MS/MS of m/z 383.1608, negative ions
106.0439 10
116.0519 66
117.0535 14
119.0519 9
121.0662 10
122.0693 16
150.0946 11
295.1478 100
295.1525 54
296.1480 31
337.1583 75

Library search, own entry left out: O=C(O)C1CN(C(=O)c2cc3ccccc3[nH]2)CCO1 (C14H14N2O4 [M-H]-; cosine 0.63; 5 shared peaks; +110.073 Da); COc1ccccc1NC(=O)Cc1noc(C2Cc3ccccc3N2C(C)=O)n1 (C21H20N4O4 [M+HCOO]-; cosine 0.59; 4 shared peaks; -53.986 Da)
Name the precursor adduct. [M+HCOO]-
Molecule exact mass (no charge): 338.1630
Deduce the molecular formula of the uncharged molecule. C20H22N2O3
For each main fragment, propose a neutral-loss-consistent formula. 337.1583 C20H21N2O3-, 295.1478 C18H19N2O2-, 150.0946 C9H12NO-, 121.0662 C8H9O-, 119.0519 C8H7O-, 116.0519 C8H6N-, 106.0439 C7H6O-
In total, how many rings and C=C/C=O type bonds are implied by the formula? 11
Functional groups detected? amide; methoxy; benzene ring
Structure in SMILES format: C(NC(=O)C1Cc2ccccc2N1C(C)=O)c1cc(C)cc(OC)c1
Which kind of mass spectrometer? Bruker timsTOF Pro 2
Energy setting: 20/40/60 eV combined
Collision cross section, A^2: 195.2
